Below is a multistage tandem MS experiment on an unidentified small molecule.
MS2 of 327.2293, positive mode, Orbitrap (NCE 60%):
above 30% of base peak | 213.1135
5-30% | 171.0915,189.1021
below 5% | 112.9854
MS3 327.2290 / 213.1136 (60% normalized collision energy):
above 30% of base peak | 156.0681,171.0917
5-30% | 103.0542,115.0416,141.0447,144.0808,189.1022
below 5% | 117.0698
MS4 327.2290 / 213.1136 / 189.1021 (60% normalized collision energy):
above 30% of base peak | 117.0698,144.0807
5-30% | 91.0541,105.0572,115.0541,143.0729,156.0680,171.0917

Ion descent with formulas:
C18H27N6+, minus C6H14N2 gives C12H13N4+
Which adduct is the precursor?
[M+H]+
Which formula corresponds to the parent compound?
C18H26N6
Elucidated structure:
CCCCN1CN=C(Nc2nc(C)c3cc(CC)ccc3n2)NC1
